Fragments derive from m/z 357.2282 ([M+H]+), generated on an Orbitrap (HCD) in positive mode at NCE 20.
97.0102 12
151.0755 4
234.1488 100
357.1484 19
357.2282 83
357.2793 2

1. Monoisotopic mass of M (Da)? 356.2212
2. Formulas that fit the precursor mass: C16H33FO7 (-0.3 ppm), C20H28N4O2 (-0.8 ppm), C14H34Cl2N6 (-3.6 ppm); 18 CHNOPSFCl formulas within 5 ppm
3. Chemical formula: C20H28N4O2
4. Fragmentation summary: 234.1488 C14H20NO2+, 151.0755 C9H11O2+
5. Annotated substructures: methoxy, tertiary amine, benzene ring, piperidine, pyrimidine
6. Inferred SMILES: COc1cc(CN2CCCC(N(C)c3ncc(C)cn3)C2)cc(OC)c1
